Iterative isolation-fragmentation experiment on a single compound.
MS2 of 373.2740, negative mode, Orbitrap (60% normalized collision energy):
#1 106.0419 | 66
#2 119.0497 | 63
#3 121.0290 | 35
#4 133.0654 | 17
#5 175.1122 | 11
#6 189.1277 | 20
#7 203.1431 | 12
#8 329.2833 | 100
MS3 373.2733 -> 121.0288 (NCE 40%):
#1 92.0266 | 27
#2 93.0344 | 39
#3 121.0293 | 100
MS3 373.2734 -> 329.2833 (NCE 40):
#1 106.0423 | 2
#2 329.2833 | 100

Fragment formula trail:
C24H37O3- -(C17H32O)-> C7H5O2-
C24H37O3- -(CO2)-> C23H37O-
- Adduct: [M-H]-
- What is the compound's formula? C24H38O3
- NP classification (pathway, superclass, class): Polyketides; Aromatic polyketides; Catechols with side chains
- Annotated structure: CCCCCCC=CCCCCCCCCCc1cccc(O)c1C(=O)O
- Compound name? Ginkgolic acid C17:1
- Source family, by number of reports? Ginkgoaceae
